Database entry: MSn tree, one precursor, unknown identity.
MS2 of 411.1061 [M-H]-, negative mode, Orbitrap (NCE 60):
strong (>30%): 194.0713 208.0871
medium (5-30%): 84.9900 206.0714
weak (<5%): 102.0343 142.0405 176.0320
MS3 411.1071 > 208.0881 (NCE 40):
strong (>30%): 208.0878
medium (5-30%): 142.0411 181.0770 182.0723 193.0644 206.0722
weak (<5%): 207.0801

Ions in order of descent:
C21H14F3N4O2- -(C8H4F3NO2)-> C13H10N3-
Neutral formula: C21H15F3N4O2. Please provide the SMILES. O=C(Cn1c(-c2ccccn2)nc2ccccc21)Nc1ccc(OC(F)(F)F)cc1.
